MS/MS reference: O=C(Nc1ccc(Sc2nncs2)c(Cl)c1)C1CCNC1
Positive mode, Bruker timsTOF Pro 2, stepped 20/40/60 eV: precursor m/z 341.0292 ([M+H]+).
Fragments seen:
m/e: 70.066, 98.061, 123.014, 127.019, 139.006, 157.983, 166.017, 205.053, 208.000, 243.977, 312.004, 341.030
abundance: 15, 45, 6, 21, 5, 33, 7, 8, 8, 100, 8, 65
